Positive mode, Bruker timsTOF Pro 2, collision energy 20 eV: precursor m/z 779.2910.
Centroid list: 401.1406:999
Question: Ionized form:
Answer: [2M+Na]+
Question: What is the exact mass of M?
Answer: 378.1503
Question: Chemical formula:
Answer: C18H20F2N4O3
